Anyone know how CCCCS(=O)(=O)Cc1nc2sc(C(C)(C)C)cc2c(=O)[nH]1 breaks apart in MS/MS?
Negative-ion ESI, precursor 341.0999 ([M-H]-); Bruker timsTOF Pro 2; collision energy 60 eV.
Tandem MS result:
mzs: [150.002, 164.017, 165.025, 180.049, 191.028, 205.044, 221.075, 261.106]
intensities: [6, 15, 24, 32, 2, 100, 6, 2]
